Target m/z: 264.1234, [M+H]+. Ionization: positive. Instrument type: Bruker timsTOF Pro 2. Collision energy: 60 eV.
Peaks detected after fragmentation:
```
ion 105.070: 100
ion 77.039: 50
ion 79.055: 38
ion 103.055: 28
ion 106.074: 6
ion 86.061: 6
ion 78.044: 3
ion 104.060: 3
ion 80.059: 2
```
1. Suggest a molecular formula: C14H17NO4
2. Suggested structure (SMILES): Cc1ccc(CC(=O)NC2CCOC2C(=O)O)cc1
